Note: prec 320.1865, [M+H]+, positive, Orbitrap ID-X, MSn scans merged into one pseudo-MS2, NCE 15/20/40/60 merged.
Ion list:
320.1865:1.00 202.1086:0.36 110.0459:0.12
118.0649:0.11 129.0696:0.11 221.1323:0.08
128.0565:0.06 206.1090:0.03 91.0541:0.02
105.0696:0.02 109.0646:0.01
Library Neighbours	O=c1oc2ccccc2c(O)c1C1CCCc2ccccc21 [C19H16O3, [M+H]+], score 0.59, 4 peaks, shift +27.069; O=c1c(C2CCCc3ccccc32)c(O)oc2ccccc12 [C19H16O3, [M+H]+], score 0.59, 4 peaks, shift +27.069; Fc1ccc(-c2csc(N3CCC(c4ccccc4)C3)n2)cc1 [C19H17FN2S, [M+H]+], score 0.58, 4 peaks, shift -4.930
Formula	C19H21N5
Diagnostic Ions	91.0541 = benzyl/tropylium
Smiles	Cc1ccc(C2CC(c3cccc(C)c3)n3nc(N)nc3N2)cc1
